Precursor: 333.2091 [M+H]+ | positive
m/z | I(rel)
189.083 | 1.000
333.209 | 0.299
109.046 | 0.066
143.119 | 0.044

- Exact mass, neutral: 332.2012
- Candidate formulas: C15H26F2N4O2 (-1.7 ppm), C18H25FN4O (+1.8 ppm), C16H30FN2O2P (-3.2 ppm), C8H26F2N10S (-3.7 ppm), C15H29FN4OS (-8.4 ppm); 22 CHNOPSFCl formulas within 10 ppm
- Molecular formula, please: C18H25FN4O
- RDBE: 8
- Functional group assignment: alcohol, tertiary amine, benzene ring, piperazine, pyrazole, aryl fluoride
- In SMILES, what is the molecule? c1cc(F)ccc1Cn1cc(CN2CCN(CCO)C(C)C2)cn1
- Instrument: Bruker timsTOF Pro 2
- Collision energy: 20 eV
- CCS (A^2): 184.4
